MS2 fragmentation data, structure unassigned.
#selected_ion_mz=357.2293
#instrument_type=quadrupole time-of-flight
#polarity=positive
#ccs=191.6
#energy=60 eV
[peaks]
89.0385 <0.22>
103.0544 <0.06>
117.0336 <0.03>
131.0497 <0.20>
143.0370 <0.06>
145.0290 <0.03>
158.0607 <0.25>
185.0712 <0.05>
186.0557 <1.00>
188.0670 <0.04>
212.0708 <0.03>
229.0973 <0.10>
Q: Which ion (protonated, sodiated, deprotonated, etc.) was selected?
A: [M+H]+
Q: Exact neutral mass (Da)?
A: 356.2212
Q: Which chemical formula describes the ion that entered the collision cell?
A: C20H29N4O2+
Q: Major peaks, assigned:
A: 229.0973 C13H13N2O2+; 186.0557 C11H8NO2+; 185.0712 C11H9N2O+; 158.0607 C10H8NO+
Q: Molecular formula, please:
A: C20H28N4O2
Q: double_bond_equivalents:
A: 9
Q: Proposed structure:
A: CN1CCN(CCNC(=O)c2cn(C)c(=O)c3ccccc23)CC1(C)C
Q: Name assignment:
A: 2-methyl-1-oxo-N-[2-(3,3,4-trimethylpiperazin-1-yl)ethyl]-1,2-dihydroisoquinoline-4-carboxamide
